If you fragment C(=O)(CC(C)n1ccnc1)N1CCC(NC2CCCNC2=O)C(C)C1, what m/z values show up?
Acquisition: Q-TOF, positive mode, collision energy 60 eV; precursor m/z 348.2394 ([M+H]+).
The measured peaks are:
69.0712 27
70.0668 101
79.0550 46
81.0711 89
96.0816 157
98.0608 25
98.0976 999
99.0933 35
113.0719 37
115.0876 34
122.0970 23
124.0769 40
153.1030 25
167.1181 26
181.1336 21
CCS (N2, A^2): 178.6
